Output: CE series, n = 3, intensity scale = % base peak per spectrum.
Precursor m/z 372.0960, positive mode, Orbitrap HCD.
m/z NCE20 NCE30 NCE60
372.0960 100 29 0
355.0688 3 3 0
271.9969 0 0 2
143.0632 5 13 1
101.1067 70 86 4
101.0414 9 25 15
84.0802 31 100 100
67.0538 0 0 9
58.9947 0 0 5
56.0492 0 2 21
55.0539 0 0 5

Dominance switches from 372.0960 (C14H16F6N3S+) to 84.0802 (C5H10N+) across the collision energy range.
{"adduct": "[M+H]+", "fragments": "143.0632 C6H11N2S+, 101.1067 C5H13N2+, 84.0802 C5H10N+, 56.0492 C3H6N+", "formula": "C14H15F6N3S", "smiles": "FC(F)(F)c1cc(NC(=S)NCC2CCCN2)cc(C(F)(F)F)c1"}
